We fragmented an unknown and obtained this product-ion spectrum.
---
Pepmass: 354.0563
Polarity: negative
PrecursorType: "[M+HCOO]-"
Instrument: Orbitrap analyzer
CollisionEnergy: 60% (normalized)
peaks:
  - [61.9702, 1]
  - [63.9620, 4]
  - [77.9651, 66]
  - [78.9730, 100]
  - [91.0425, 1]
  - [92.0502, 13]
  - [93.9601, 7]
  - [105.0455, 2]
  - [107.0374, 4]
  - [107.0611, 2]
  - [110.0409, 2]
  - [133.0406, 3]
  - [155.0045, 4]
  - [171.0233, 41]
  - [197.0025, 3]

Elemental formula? C13H12FN3O3S. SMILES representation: NS(=O)(=O)c1ccc(NC(=O)Nc2ccc(F)cc2)cc1.
